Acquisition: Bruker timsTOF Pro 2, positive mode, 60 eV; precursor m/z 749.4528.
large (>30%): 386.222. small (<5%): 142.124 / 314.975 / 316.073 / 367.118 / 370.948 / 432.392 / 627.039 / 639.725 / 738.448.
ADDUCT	[2M+Na]+
NEUTRAL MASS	363.2322
FORMULA	C20H30FN3O2
GROUPS	amide; tertiary amine; benzene ring; pyrrolidine; aryl fluoride
SMILES	CN(C)C1(CNC(=O)C2CCCN2Cc2ccc(F)cc2)CCOCC1
NAME	N-{[4-(dimethylamino)oxan-4-yl]methyl}-1-[(4-fluorophenyl)methyl]pyrrolidine-2-carboxamide
